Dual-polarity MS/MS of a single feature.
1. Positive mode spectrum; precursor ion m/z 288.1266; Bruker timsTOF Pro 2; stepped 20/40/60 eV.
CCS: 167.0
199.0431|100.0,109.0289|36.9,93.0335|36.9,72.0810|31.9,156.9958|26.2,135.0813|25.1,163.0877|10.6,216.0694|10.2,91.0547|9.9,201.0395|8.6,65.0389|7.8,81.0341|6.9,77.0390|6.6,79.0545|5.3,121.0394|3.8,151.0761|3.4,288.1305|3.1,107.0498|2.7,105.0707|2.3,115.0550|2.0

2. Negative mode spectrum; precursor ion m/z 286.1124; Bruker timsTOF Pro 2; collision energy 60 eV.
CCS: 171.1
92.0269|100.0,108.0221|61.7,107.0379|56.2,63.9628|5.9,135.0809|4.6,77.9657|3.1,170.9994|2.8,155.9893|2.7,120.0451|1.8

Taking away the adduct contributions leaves 287.1193 from 288.1266 as [M+H]+; 287.1197 from 286.1124 as [M-H]-.
{"formula": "C13H21NO4S", "fragments": "from the [M+H]+ precursor, 199.0431 C9H11O3S+; 156.9958 C6H5O3S+; 135.0813 C9H11O+; 93.0335 C6H5O+; 72.0810 C4H10N+", "smiles": "S(=O)(=O)(NC(CC)CO)c1ccc(OCCC)cc1", "name": "N-(1-hydroxybutan-2-yl)-4-propoxybenzene-1-sulfonamide"}
